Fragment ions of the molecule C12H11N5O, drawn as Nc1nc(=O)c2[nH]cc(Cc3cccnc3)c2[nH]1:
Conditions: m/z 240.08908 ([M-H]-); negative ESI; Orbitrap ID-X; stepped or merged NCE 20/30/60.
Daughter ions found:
* 41.01416:44
* 105.03283:222
* 141.04544:45
* 168.05652:96
* 197.08271:253
* 223.06198:889
* 240.08828:1000
